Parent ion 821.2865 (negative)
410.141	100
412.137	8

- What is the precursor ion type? [2M-H]-
- Write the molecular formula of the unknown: C21H22ClN5O2
- Unsaturation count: 13
- MS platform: Bruker timsTOF Pro 2
- Collision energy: stepped 20/40/60 eV
- CCS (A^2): 287.1
